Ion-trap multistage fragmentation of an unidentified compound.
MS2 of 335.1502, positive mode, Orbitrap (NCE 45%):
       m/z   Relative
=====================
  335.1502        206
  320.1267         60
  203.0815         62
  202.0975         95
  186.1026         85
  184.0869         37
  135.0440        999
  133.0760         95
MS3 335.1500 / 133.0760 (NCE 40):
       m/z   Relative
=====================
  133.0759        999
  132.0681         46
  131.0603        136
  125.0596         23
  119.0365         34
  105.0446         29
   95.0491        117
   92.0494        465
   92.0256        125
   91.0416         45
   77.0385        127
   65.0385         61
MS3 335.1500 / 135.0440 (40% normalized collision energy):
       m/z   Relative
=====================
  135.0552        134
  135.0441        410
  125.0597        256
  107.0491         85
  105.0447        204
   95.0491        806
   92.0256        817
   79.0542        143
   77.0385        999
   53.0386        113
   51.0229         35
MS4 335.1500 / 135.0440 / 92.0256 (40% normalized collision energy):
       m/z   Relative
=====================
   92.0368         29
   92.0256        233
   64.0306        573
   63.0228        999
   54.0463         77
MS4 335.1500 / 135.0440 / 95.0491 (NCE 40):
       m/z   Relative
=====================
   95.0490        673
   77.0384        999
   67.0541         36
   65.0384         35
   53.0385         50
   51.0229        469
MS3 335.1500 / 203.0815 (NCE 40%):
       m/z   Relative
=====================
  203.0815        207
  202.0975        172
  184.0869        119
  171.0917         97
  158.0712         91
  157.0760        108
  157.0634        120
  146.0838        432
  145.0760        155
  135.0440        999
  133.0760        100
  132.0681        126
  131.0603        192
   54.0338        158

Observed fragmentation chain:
C19H19N4O2+, minus C11H10N2O2 gives C8H9N2+
C19H19N4O2+, minus C8H8N2 gives C11H11N2O2+
{"adduct": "[M+H]+", "formula": "C19H18N4O2", "smiles": "COc1ccc(-c2nc(CCn3c(C)nc4ccccc43)no2)cc1"}
